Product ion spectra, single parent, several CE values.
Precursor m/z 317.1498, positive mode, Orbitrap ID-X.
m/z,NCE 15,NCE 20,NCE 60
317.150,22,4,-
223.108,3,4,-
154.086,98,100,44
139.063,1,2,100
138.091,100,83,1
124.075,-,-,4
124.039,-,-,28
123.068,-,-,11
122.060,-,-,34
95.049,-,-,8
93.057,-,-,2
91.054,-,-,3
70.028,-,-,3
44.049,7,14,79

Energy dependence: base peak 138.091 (C8H12NO+) at low CE -> 139.063 (C7H9NO2+) at high CE.
Question: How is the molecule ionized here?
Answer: [M+H]+
Question: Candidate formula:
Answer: C17H20N2O4
Question: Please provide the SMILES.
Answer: COc1ccc(NC(=O)NCCOc2ccccc2)c(OC)c1
